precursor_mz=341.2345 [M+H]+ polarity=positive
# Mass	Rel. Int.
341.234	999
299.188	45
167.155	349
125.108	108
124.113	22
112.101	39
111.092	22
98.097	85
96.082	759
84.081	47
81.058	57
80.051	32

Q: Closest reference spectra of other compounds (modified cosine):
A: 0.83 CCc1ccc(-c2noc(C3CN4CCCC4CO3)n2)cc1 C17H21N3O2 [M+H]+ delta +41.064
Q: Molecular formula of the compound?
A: C20H28N4O
Q: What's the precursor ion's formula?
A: C20H29N4O+
Q: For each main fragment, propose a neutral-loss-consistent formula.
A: 167.155 C10H19N2+; 125.108 C7H13N2+; 96.082 C6H10N+
Q: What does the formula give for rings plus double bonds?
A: 9
Q: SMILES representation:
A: C1CCN(C2CC(C)N(Cc3nnc(Cc4ccccc4C)o3)C2)C1
Q: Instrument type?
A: Bruker timsTOF Pro 2
Q: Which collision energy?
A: stepped 20/40/60 eV
Q: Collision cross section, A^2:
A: 185.8
